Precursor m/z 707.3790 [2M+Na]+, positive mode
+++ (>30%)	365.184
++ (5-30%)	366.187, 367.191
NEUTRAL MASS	342.1943
FORMULA	C20H26N2O3
PRECURSOR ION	C40H52N4NaO6+
FRAGMENTS	365.184 C20H26N2NaO3+
INSTRUMENT	Bruker timsTOF Pro 2
COLLISION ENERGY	stepped 20/40/60 eV
CCS	253.8
